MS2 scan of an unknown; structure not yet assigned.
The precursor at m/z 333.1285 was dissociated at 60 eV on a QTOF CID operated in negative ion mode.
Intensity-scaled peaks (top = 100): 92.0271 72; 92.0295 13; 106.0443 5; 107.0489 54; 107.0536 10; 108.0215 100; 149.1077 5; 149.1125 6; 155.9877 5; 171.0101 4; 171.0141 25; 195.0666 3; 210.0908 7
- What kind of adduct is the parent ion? [M-H]-
- Assign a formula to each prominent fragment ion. 155.9877 C6H4O3S-; 149.1077 C9H13N2-; 107.0489 C7H7O-; 92.0271 C6H4O-
- m/z 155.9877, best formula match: C6H4O3S-
- Formula: C17H22N2O3S
- Can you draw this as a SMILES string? COc1ccc(S(=O)(=O)Nc2cc(CN(C)C)ccc2C)cc1
